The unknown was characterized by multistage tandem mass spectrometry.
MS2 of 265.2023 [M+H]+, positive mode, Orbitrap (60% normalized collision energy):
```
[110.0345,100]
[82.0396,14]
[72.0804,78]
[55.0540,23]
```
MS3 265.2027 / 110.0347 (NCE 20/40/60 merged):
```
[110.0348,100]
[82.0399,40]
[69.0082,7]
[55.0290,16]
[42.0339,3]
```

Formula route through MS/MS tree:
C14H25N4O+, minus C10H21N gives C4H4N3O+
formula: C14H24N4O
smiles: CC(CC(C)C)n1nccc1NC(=O)N1CC(C)C1
